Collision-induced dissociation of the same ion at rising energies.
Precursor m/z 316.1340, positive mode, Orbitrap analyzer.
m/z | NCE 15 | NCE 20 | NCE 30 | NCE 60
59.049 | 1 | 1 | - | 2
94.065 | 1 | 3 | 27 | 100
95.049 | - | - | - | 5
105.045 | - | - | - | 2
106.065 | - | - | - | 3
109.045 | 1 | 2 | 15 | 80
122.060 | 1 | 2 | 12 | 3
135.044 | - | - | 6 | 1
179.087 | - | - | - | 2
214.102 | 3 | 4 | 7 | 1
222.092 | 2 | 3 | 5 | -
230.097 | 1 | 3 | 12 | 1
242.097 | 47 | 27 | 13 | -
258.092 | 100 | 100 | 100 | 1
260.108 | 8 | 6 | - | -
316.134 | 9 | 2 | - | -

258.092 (C15H13FNO2+) dominates at low energy and 94.065 (C6H8N+) at high energy.
Ionized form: [M+H]+. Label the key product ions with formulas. 258.092 C15H13FNO2+, 242.097 C15H13FNO+, 230.097 C14H13FNO+, 122.060 C7H8NO+, 109.045 C7H6F+, 94.065 C6H8N+. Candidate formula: C18H18FNO3. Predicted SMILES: O=C(Cc1ccc(F)cc1)Nc1cccc(C2OCCCO2)c1.
